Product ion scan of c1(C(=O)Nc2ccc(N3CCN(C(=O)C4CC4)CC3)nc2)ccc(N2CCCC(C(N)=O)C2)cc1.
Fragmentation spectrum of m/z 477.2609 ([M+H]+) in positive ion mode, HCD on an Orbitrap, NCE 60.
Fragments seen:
69.0331 ... 19 <C4H5O+>
70.0649 ... 3 <C4H8N+>
137.0710 ... 5 <C7H9N2O+>
158.0963 ... 4 <C11H12N+>
160.1118 ... 14 <C11H14N+>
162.0659 ... 22 <C8H8N3O+>
186.0912 ... 8 <C12H12NO+>
231.1129 ... 100 <C13H15N2O2+>
295.1557 ... 4 <C17H19N4O+>
321.1712 ... 10 <C19H21N4O+>
366.1926 ... 19 <C20H24N5O2+>
